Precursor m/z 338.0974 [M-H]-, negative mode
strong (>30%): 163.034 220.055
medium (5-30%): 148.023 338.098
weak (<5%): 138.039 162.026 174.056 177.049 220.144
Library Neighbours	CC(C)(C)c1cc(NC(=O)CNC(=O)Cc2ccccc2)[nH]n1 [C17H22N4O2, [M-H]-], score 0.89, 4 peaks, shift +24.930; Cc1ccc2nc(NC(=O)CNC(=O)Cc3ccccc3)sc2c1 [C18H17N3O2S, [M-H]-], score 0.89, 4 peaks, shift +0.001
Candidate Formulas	C11H17N9S2 (-0.5 ppm), C13H20F3N3S2 (-1.2 ppm), C18H17N3O2S (+1.6 ppm), C13H17F4N3OS (+5.4 ppm), C15H18ClF4NO (+9.9 ppm); 73 CHNOPSFCl formulas within 10 ppm
Formula	C18H17N3O2S
Groups	amide; benzene ring; thiazole
Smiles	Cc1cccc2sc(NC(=O)CNC(=O)Cc3ccccc3)nc12
Instrument	Bruker timsTOF Pro 2
Collision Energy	20/40/60 eV combined
Ccs	185.0
